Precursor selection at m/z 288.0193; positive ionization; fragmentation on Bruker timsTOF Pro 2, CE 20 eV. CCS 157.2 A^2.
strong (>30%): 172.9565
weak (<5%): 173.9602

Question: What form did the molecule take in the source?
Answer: [M+H]+
Question: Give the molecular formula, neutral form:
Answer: C12H11Cl2NO3
Question: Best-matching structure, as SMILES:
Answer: O=C(O)CN(C(=O)c1cc(Cl)ccc1Cl)C1CC1
